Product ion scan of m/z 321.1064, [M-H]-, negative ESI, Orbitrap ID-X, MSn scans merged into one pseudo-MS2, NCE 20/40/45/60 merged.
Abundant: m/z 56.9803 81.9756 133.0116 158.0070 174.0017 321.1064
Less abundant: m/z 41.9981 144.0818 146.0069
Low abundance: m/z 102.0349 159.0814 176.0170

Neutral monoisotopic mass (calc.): 322.1140. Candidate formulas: C9H16F2N8OS (+0.3 ppm), C19H18N2OS (-1.0 ppm), C20H19O2P (+4.4 ppm), C10H18F4N2O5 (-4.7 ppm), C7H21F2N6O2PS (-4.8 ppm); 29 CHNOPSFCl formulas within 5 ppm. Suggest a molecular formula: C19H18N2OS. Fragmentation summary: 176.0170 C9H6NOS-; 174.0017 C9H4NOS-; 158.0070 C9H4NS-; 146.0069 C8H4NS-; 144.0818 C10H10N-; 133.0116 C8H5S-; 41.9981 CNO-. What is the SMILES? Cc1cc(C)c(C=NNC(=O)c2csc3ccccc23)c(C)c1.
